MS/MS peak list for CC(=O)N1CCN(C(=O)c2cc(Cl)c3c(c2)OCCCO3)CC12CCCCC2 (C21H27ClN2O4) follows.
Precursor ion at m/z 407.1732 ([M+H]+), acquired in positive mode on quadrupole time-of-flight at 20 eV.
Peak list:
peak(407.174, 1.00)(C21H28ClN2O4+) peak(322.120, 0.12)(C17H21ClNO3+) peak(313.095, 0.29)(C14H18ClN2O4+) peak(295.084, 0.07)(C14H16ClN2O3+) peak(253.074, 0.03)(C12H14ClN2O2+) peak(211.016, 0.38)(C10H8ClO3+) peak(179.155, 0.50)(C11H19N2+) peak(138.128, 0.03)(C9H16N+) peak(86.060, 0.03)(C4H8NO+) peak(85.076, 0.10)(C4H9N2+)
CCS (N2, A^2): 197.4
